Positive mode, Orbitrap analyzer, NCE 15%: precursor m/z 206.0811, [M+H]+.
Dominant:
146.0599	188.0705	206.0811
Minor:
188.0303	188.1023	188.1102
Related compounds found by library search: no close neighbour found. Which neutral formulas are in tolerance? C11H11NO3 (-0.3 ppm), C9H13F2NS (+0.7 ppm), C6H12ClN5O (+3.8 ppm), C5H12N5O2P (+4.7 ppm). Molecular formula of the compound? C11H11NO3. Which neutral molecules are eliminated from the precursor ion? H2O (water) to 188.0705; C2H4O2 (acetic acid) to 146.0599. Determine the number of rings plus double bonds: 7. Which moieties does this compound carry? carboxylic acid; lactam; benzene ring. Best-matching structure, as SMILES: O=C(O)CCN1Cc2ccccc2C1=O.
